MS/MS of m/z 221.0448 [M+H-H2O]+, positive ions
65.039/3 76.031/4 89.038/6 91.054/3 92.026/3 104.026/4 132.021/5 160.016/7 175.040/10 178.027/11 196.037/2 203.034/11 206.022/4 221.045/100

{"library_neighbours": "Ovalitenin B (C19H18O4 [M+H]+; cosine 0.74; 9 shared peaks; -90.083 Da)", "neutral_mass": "238.0477", "formula": "C11H10O6", "neutral_losses": "H2O (water) to 203.034; CH2O2 (formic acid (or H2O + CO)) to 175.040", "class": "Benzoic acids and derivatives", "smiles": "COc1cc2c(c(O)c1C(=O)O)C(=O)OCC2", "instrument": "Orbitrap ID-X", "collision_energy": "stepped or merged NCE 20/45/60"}
